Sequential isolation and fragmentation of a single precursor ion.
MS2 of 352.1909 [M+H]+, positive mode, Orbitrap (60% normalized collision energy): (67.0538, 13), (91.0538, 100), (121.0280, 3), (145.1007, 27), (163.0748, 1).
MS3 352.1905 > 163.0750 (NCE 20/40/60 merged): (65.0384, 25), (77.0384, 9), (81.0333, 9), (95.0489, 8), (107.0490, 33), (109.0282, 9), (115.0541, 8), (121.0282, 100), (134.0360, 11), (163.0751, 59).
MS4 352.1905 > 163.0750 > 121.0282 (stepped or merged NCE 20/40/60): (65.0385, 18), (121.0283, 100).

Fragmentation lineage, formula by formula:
C22H26NO3+ -(C12H15NO)-> C10H11O2+ -(C3H6)-> C7H5O2+
{"formula": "C22H25NO3", "class": "Benzene and substituted derivatives / Phenylacetamides", "smiles": "C(=O)(NC(C)C1COc2ccccc2O1)C1(c2ccccc2)CCCC1", "name": "N-[1-(2,3-dihydro-1,4-benzodioxin-2-yl)ethyl]-1-phenylcyclopentanecarboxamide"}
